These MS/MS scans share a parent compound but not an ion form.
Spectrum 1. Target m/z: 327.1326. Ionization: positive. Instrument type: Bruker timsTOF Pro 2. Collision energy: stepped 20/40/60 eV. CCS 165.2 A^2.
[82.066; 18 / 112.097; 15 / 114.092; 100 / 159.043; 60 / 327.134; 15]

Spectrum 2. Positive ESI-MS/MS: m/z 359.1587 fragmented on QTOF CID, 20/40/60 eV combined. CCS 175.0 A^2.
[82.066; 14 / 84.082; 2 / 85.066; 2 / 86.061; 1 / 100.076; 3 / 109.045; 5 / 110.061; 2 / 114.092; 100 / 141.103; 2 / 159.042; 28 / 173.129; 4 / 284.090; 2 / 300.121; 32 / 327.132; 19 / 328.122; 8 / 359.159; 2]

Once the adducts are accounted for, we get 358.1515 from 327.1326 as [M+H-CH3OH]+; 358.1514 from 359.1587 as [M+H]+.
1. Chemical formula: C17H21F3N2O3
2. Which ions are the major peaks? from the [M+H-CH3OH]+ precursor, 159.043 C8H6F3+, 114.092 C6H12NO+, 82.066 C5H8N+
3. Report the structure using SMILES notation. FC(F)(F)c1ccccc1CC(=O)N1CCCC1(COC)C(=O)NC
